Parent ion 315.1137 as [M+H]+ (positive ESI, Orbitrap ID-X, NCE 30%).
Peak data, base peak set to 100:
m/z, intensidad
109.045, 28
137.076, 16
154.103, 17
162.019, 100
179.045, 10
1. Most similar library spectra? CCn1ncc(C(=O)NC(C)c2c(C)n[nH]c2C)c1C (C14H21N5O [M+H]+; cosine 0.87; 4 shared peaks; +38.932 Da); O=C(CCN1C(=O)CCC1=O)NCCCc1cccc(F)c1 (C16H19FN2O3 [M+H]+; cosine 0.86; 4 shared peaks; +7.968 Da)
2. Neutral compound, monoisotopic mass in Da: 314.1067
3. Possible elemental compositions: C17H15FN2O3 (-0.8 ppm), C11H23ClN2O4S (-0.9 ppm), C8H17F2N6O3P (-1.1 ppm), C10H15FN8OS (-3.0 ppm), C12H18N4O4S (+4.9 ppm); 29 CHNOPSFCl formulas within 5 ppm
4. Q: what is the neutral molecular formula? C17H15FN2O3
5. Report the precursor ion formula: C17H16FN2O3+
6. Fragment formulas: 179.045 C8H7N2O3+, 162.019 C8H4NO3+, 154.103 C9H13FN+, 137.076 C9H10F+, 109.045 C7H6F+
7. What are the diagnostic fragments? 109.045 = fluorobenzyl
8. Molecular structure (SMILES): CC(CNC(=O)c1cccc2[nH]c(=O)oc12)c1cccc(F)c1
